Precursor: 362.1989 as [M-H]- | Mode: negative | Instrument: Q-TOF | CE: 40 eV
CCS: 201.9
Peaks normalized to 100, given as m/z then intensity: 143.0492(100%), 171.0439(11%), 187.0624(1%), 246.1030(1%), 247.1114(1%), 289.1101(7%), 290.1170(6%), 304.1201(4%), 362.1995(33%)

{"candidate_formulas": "C21H25N5O (+0.7 ppm), C13H29N7O3S (+2.5 ppm), C10H27F2N7O5 (+5.5 ppm), C16H31FN3O3P (-7.0 ppm), C18H35ClNO2P (-8.9 ppm); 32 CHNOPSFCl formulas within 10 ppm", "formula": "C21H25N5O", "fragments": "290.1170 C17H14N4O-, 289.1101 C17H13N4O-, 171.0439 C9H5N3O-", "smiles": "CC(C)N(C)Cc1ccccc1CNC(=O)c1ccc(-c2ncn[nH]2)cc1"}
